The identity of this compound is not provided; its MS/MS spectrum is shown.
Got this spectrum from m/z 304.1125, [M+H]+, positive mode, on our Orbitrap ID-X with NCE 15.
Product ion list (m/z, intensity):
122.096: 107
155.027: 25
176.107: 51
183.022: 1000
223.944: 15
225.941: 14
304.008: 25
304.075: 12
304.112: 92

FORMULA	C15H17N3O2S
SMILES	O=C(NC1CCC(Oc2cnccn2)CC1)c1cccs1
